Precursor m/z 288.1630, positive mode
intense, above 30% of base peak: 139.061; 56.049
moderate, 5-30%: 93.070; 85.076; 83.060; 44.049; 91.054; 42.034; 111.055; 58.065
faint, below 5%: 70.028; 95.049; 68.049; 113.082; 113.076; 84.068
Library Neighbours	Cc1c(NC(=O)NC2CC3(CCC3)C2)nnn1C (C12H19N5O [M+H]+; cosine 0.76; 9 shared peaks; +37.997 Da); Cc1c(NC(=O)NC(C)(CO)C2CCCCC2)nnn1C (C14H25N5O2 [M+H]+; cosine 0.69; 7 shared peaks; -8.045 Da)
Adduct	[M+H]+
Formula	C12H19F2N5O
Fragments	139.061 C5H7N4O+; 93.070 C7H9+; 91.054 C7H7+; 85.076 C4H9N2+; 83.060 C4H7N2+; 56.049 C3H6N+; 44.049 C2H6N+; 42.034 C2H4N+
Smiles	Cc1c(NC(=O)NCC2CCCCC2(F)F)nnn1C
Instrument	Orbitrap ID-X
Collision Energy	60% (normalized)
